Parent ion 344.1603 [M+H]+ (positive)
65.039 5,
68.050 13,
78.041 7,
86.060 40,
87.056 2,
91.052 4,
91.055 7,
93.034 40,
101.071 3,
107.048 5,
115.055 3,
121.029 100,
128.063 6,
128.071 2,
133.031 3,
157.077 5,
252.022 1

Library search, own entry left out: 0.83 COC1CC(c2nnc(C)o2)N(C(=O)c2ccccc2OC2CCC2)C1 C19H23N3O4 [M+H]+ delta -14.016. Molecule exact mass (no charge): 343.1532. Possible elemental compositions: C18H21N3O4 (-0.5 ppm), C12H22N7O3P (+2.5 ppm), C13H30ClN3OS2 (+3.3 ppm), C15H28ClF2NOS (-5.2 ppm); 53 CHNOPSFCl formulas within 10 ppm. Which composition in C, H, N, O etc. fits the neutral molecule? C18H21N3O4. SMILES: Cc1noc(C2CC(O)CN2C(=O)c2ccccc2OC2CCC2)n1. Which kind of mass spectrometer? Bruker timsTOF Pro 2. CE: 60 eV. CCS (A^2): 175.7.
